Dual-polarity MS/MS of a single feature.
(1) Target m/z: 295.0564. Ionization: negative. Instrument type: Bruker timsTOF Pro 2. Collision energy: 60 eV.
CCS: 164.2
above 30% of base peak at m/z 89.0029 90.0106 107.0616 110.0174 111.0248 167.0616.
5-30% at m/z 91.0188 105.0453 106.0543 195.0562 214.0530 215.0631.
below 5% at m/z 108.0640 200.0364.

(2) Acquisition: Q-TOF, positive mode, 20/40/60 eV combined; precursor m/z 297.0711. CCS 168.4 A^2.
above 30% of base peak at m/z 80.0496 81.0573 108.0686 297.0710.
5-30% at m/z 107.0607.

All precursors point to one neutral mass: 296.0637 from 295.0564 as [M-H]-; 296.0638 from 297.0711 as [M+H]+.
Formula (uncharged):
C13H13FN2O3S
List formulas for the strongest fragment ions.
from the [M+H]+ precursor, 108.0686 C6H8N2+, 107.0607 C6H7N2+, 80.0496 C5H6N+
Molecular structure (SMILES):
COc1cc(S(=O)(=O)Nc2ccc(C)nc2)ccc1F
